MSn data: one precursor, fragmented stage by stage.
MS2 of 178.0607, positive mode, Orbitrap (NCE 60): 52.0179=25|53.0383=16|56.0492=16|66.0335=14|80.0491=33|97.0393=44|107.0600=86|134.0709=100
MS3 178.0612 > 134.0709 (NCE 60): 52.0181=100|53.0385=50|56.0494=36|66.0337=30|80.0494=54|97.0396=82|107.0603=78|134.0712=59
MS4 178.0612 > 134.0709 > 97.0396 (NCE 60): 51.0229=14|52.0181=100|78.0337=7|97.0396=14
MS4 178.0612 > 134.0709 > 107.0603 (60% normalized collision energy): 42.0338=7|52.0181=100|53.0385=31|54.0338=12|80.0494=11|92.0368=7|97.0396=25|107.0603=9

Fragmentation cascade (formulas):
C8H8N3O2+ -(CO2)-> C7H8N3+ -(CHN)-> C6H7N2+
1. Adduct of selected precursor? [M+H]+
2. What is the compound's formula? C8H7N3O2
3. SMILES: Cc1cn2ccnc(C(=O)O)c2n1
